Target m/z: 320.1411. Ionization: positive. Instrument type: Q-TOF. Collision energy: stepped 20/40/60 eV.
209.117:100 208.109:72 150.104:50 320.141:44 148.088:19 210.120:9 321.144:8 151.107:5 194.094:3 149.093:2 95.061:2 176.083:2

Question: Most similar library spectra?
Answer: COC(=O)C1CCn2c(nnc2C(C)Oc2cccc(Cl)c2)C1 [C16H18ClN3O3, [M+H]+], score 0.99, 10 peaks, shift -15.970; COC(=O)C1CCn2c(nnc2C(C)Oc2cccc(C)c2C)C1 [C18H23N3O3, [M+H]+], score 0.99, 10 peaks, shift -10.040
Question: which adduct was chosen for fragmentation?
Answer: [M+H]+
Question: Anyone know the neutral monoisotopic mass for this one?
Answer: 319.1332
Question: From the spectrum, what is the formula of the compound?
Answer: C16H18FN3O3
Question: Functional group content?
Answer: ester, methoxy, benzene ring, aryl fluoride
Question: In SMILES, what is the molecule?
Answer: n12c(nnc1C(C)Oc1ccccc1F)CC(C(=O)OC)CC2
Question: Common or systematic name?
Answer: methyl 3-[1-(2-fluorophenoxy)ethyl]-5H,6H,7H,8H-[1,2,4]triazolo[4,3-a]pyridine-7-carboxylate
